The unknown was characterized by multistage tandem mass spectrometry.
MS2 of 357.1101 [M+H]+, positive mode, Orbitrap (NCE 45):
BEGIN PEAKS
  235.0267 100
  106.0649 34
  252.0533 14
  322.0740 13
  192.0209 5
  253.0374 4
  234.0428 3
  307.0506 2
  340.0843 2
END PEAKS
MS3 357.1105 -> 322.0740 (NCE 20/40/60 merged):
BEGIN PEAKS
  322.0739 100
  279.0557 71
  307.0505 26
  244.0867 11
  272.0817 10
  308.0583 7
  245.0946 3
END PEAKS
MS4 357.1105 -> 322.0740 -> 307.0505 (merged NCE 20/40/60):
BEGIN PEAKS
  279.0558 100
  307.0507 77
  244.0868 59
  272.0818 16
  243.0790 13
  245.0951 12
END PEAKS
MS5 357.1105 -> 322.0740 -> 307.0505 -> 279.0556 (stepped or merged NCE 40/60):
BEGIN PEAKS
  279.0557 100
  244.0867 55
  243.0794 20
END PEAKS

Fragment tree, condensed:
C18H18ClN4O2+ -(H5NO)-> C18H13ClN3O+ -(CH3)-> C17H10ClN3O+ -(CO)-> C16H10ClN3+
1. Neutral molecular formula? C18H17ClN4O2
2. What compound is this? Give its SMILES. COc1cc2c(NC(C)c3ccccn3)c(C(N)=O)cnc2cc1Cl
